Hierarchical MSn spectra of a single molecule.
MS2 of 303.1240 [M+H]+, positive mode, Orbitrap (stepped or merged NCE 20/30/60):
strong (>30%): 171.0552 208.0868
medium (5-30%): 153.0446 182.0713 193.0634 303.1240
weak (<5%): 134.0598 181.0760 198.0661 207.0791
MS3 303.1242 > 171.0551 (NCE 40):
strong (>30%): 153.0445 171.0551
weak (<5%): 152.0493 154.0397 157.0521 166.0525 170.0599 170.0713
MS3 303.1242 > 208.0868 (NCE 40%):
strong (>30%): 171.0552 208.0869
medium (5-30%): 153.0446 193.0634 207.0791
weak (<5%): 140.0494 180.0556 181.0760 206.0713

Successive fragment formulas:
C18H15N4O+ -(C5H5NO)-> C13H10N3+
Q: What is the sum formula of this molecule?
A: C18H14N4O
Q: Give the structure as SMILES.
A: N#Cc1cc(N2CC(Oc3ccncc3)C2)nc2ccccc12
Q: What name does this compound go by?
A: 2-[3-(pyridin-4-yloxy)azetidin-1-yl]quinoline-4-carbonitrile
